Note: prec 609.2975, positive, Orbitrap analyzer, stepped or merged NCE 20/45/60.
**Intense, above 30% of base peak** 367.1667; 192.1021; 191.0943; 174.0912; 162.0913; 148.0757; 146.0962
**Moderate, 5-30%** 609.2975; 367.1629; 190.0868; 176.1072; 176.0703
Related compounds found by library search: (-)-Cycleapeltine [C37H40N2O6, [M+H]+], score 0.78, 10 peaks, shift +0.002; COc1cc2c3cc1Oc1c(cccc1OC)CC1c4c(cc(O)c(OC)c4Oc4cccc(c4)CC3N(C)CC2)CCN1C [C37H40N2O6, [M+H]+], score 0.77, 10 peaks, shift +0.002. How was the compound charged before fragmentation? [M+H]+. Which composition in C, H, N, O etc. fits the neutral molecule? C37H40N2O6. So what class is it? Lignans, neolignans and related compounds. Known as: Fangchinoline. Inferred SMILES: COc1ccc2cc1Oc1ccc(cc1)CC1c3cc(c(OC)cc3CCN1C)Oc1c(O)c(OC)cc3c1C(C2)N(C)CC3. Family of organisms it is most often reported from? Menispermaceae.
